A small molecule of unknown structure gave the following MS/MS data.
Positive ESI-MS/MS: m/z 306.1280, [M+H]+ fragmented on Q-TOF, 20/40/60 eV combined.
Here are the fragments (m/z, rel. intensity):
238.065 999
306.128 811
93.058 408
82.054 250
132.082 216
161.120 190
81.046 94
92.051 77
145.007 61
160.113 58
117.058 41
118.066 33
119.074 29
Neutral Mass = 305.1198
Precursor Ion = C15H20N3O2S+
Fragments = 238.065 C10H12N3O2S+; 93.058 C6H7N+; 82.054 C4H6N2+
Formula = C15H19N3O2S
Rdbe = 8
Groups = aniline nitrogen; sulfonamide; benzene ring; pyrazole
Name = N-cyclopentyl-1-methyl-N-phenyl-1H-pyrazole-4-sulfonamide
Smiles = Cn1cc(S(=O)(=O)N(c2ccccc2)C2CCCC2)cn1
